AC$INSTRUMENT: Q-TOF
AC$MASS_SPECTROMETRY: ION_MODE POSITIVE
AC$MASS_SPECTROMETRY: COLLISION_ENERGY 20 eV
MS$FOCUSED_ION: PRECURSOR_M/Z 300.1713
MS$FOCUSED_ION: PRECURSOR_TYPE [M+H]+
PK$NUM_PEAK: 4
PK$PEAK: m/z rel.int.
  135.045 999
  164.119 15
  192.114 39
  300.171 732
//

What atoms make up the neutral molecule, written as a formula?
C17H21N3O2
Unsaturation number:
9
Top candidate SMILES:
COc1ccc(C(=O)N2CCCC(c3cc(C)[nH]n3)C2)cc1
Name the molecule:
1-(4-methoxybenzoyl)-3-(5-methyl-1H-pyrazol-3-yl)piperidine
